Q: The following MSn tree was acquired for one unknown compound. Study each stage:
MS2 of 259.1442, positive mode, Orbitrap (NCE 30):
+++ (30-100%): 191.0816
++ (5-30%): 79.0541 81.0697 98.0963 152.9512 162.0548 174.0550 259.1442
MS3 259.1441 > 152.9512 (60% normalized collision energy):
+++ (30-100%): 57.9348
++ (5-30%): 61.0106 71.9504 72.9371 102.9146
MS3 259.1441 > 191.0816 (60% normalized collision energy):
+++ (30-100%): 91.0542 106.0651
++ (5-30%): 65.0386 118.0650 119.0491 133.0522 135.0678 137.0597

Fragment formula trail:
C15H19N2O2+ -(C5H8)-> C10H11N2O2+
1. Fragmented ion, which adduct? [M+H-H2O]+
2. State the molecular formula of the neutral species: C15H20N2O3
3. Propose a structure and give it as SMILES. O=C(NCCC1(O)CCC1)Nc1cccc2c1CCO2
